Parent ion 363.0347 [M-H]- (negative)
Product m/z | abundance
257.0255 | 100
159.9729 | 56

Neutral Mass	364.0415
Formula	C14H18Cl2N2O3S
Smiles	C(=O)(Nc1cc(Cl)cc(Cl)c1)C1CCCN1CCS(C)(=O)=O
Instrument	Bruker timsTOF Pro 2
Collision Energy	40 eV
Ccs	191.8
